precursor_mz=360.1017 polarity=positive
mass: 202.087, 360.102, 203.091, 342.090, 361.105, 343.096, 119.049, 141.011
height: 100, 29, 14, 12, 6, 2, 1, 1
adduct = [M+H]+
candidate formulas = C17H17N3O4S (+1.2 ppm), C14H15F6NO3 (-3.3 ppm), C23H12F3N (+6.2 ppm), C12H15ClFN7O3 (+9.8 ppm); 103 CHNOPSFCl formulas within 10 ppm
formula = C17H17N3O4S
fragments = 342.090 C17H16N3O3S+; 202.087 C12H12NO2+
smiles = O=C(NCc1nc(C(=O)O)cs1)c1cccc(CN2CCCC2=O)c1
instrument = Bruker timsTOF Pro 2
collision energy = 20 eV
ccs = 177.2
